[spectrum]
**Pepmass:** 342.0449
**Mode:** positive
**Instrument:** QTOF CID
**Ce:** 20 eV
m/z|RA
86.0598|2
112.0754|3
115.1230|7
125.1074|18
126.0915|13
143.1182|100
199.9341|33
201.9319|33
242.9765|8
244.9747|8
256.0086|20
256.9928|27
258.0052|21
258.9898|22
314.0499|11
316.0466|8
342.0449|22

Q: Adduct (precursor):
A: [M+H]+
Q: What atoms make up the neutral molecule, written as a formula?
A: C13H16BrN3O3
Q: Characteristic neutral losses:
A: CO (carbon monoxide) to 314.0499
Q: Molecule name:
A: 4-(5-bromo-6-oxo-1,6-dihydropyridine-3-carbonyl)-1,3,3-trimethylpiperazin-2-one
Q: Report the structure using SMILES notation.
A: CN1CCN(C(=O)c2c[nH]c(=O)c(Br)c2)C(C)(C)C1=O
